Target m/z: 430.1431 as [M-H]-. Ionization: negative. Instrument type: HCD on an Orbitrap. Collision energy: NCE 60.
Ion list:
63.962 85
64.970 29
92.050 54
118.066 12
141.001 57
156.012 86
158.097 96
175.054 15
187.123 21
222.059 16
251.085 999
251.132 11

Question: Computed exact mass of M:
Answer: 431.1515
Question: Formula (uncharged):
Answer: C21H25N3O5S
Question: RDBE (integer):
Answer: 11
Question: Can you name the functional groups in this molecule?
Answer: methoxy, sulfonamide, urea, benzene ring, piperidine, pyrrolidine
Question: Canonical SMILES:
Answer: COc1cc(NC(=O)N2CC3CC2CC3NS(=O)(=O)c2ccccc2)cc(OC)c1
